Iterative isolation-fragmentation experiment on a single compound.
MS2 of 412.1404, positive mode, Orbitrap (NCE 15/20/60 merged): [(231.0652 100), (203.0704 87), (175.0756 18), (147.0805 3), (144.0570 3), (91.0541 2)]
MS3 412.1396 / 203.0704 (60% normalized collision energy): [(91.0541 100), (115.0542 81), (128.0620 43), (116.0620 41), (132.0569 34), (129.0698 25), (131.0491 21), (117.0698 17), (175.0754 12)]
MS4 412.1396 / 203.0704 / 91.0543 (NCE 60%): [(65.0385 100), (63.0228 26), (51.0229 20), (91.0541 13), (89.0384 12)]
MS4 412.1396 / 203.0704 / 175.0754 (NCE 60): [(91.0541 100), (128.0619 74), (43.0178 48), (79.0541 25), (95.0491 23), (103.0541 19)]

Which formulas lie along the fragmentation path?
C22H22NO7+, minus C10H11NO4 gives C12H11O3+, minus C5H4O3 gives C7H7+
C22H22NO7+, minus C10H11NO4 gives C12H11O3+, minus CO gives C11H11O2+
1. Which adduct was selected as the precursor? [M+H]+
2. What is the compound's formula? C22H21NO7
3. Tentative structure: c1(O)ccc(CC(NC(=O)Cc2c(C)c3c(O)cc(C)cc3oc2=O)C(=O)O)cc1
4. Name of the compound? EiM07-29502
